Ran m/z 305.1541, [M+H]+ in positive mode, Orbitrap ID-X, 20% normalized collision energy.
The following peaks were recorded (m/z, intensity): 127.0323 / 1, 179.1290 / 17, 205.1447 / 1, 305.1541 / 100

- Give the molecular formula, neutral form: C14H20N6S
- What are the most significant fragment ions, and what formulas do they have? 179.1290 C9H15N4+
- Double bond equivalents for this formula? 8
